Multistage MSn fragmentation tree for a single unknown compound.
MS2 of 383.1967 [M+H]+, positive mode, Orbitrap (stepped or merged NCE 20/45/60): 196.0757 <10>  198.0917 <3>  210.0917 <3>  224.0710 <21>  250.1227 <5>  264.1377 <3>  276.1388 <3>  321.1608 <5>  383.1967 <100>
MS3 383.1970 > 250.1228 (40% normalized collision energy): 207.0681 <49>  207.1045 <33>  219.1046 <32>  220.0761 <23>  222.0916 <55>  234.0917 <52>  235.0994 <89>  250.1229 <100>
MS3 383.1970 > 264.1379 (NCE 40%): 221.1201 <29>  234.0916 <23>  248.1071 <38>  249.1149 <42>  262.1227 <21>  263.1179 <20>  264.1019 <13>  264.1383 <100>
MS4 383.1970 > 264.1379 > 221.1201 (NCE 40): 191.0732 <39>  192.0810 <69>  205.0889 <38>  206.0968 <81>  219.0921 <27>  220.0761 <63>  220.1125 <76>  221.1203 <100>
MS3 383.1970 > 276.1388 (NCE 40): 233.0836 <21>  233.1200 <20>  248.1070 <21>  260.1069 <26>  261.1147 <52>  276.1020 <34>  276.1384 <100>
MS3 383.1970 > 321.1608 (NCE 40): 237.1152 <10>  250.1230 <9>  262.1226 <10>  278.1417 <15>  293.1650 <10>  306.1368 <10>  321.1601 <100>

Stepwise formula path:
C22H27N2O4+ -(C5H11NO3)-> C17H16NO+
C22H27N2O4+ -(C4H9NO3)-> C18H18NO+ -(C2H3O)-> C16H15N+
C22H27N2O4+ -(C3H9NO3)-> C19H18NO+
C22H27N2O4+ -(C2H6O2)-> C20H21N2O2+
Molecular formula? C22H26N2O4. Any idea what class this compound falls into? Corynanthean-type alkaloids. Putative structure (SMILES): CC=C1CN2CCC34C(=Nc5ccc(OC)cc53)C2CC1C4(CO)C(=O)OC. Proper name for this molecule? Nerbobscurine.
